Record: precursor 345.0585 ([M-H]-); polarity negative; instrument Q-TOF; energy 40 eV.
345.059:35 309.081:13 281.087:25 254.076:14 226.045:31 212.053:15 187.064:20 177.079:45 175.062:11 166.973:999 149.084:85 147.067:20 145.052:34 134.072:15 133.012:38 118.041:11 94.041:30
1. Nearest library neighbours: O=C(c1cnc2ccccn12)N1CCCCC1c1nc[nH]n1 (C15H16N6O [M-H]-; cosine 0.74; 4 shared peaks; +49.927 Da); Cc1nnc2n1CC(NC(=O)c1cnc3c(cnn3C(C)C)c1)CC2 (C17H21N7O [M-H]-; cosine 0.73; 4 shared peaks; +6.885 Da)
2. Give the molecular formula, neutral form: C16H15ClN4OS
3. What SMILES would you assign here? O=C(c1sc2ccccc2c1Cl)N1CCCC(c2nnc[nH]2)C1
4. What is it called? 1-(3-chloro-1-benzothiophene-2-carbonyl)-3-(4H-1,2,4-triazol-3-yl)piperidine
